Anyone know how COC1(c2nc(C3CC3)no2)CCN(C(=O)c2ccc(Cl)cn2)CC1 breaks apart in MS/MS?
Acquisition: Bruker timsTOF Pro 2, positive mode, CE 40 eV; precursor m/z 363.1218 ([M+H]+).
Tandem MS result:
**strong [> 30 %]** 111.995	139.990
**medium [5–30 %]** 97.065	130.006	169.017
**weak [≤ 5 %]** 76.019	158.000	163.087	219.033	221.048
Ion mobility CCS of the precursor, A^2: 183.3
